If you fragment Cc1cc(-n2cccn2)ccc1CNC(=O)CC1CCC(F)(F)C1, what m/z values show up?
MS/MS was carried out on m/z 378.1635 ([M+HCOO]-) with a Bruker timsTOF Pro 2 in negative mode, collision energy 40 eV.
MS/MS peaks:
**abundant** 312.151 [C18H19FN3O-], 142.067 [C7H9FNO-], 122.061 [C7H8NO-]
**less abundant** 292.145 [C18H18N3O-], 228.114 [C13H14N3O-]
**low abundance** 157.077 [C10H9N2-]
Ion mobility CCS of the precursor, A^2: 193.1
